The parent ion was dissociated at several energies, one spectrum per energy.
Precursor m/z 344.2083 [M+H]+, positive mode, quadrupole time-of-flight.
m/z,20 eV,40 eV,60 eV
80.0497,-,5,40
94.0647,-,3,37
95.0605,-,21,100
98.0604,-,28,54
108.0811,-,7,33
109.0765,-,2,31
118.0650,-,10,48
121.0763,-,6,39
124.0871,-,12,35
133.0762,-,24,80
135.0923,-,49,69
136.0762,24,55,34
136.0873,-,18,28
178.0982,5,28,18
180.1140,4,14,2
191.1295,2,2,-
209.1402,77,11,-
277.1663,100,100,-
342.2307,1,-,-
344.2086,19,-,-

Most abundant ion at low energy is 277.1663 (C14H21N4O2+); at high energy it is 95.0605 (C5H7N2+).
fragments: 277.1663 C14H21N4O2+, 209.1402 C10H17N4O+, 180.1140 C9H14N3O+, 178.0982 C9H12N3O+, 136.0873 C7H10N3+, 136.0762 C8H10NO+, 135.0923 C8H11N2+, 133.0762 C8H9N2+
formula: C18H25N5O2
smiles: c1ccn(CCCC(=O)N2CC(C(=O)NC)C(c3cnn(C)c3)C2)c1
name: (3R,4S)-N-methyl-4-(1-methyl-1H-pyrazol-4-yl)-1-[4-(1H-pyrrol-1-yl)butanoyl]pyrrolidine-3-carboxamide
